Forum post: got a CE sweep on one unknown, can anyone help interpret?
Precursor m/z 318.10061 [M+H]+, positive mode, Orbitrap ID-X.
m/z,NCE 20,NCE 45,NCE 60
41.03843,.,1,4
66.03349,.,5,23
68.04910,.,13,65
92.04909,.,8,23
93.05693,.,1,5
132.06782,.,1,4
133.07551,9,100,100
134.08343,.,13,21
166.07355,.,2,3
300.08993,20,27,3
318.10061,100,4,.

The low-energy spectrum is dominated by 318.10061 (C16H17ClN3O2+), the high-energy spectrum by 133.07551 (C8H9N2+).
Formula	C16H16ClN3O2
Smiles	COc1ccc(NC(=O)c2cc(C)nc(C3CC3)n2)cc1Cl
